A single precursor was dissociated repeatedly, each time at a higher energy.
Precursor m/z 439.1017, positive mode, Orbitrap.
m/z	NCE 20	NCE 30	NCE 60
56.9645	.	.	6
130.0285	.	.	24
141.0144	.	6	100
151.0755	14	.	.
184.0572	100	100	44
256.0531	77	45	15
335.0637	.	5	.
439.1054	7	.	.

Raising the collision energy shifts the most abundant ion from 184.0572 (C9H8F2NO+) to 141.0144 (C7H3F2O+).
Adduct	[M+H]+
Formula	C24H17ClF2N2O2
Smiles	c1(F)ccc(C(=O)N2CCN3C(=O)c4ccccc4C23c2ccc(Cl)c(C)c2)cc1F
Name	(R)-VU 6008667
